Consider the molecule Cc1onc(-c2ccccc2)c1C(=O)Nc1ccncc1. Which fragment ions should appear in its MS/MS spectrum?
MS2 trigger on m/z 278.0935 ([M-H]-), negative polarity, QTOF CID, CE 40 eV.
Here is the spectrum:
# peak_mz	rel. int. [%]
236.0840	3
158.0615	15
147.0568	2
133.0403	2
130.0657	2
119.0249	3
116.0502	53
115.0426	50
103.0546	10
93.0455	93
82.0299	100
78.0349	3
Collision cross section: 166.0
